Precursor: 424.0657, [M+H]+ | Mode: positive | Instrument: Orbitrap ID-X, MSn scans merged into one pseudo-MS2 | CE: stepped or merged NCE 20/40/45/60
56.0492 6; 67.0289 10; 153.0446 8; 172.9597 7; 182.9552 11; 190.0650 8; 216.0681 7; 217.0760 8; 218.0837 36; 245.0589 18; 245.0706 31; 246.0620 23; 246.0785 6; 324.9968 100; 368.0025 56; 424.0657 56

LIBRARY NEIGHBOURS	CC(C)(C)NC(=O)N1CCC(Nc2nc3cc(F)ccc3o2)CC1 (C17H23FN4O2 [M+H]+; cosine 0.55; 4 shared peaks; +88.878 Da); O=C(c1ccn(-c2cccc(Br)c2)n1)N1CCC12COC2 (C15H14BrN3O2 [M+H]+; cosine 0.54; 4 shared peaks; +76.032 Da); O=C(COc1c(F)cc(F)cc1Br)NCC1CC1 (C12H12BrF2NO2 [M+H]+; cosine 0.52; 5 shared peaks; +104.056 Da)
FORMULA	C21H18BrN3O2
SMILES	CCCCn1c(=O)nc2n(-c3cccc(Br)c3)c3ccccc3cc-2c1=O
